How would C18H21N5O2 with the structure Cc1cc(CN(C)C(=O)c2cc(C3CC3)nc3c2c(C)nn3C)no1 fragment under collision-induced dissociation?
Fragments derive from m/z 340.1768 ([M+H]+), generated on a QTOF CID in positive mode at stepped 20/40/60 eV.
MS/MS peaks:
(340.1779,100)
(214.0988,64)
(187.1112,32)
(186.1038,57)
(185.0933,3)
(172.0877,15)
(171.0802,11)
(170.0730,6)
(145.0784,4)
(144.0792,11)
(143.0693,5)
(117.0581,6)
(116.0511,10)
Collision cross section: 181.0
